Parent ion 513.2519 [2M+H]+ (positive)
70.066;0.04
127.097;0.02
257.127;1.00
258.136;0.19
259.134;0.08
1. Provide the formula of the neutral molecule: C15H16N2O2
2. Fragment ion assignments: 257.127 C15H17N2O2+
3. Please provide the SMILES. Cc1ccccc1CNC(=O)c1ccn(C)c(=O)c1
4. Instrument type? Bruker timsTOF Pro 2
5. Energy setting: 40 eV
6. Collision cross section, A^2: 223.9
